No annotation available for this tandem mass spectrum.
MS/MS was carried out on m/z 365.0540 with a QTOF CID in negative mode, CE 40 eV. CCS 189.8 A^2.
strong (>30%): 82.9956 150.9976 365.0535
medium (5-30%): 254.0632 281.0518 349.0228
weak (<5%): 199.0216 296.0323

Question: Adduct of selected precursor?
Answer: [M-H]-
Question: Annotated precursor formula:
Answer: C18H13N4OS2-
Question: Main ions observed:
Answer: 349.0228 C17H9N4OS2-, 281.0518 C14H9N4OS-, 82.9956 C4H3S-
Question: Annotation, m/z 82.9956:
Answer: C4H3S-
Question: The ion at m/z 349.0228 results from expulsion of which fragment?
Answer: CH4
Question: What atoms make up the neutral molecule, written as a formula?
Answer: C18H14N4OS2
Question: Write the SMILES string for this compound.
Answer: Cn1ccnc1-c1sc(NC(=O)c2cccs2)nc1-c1ccccc1
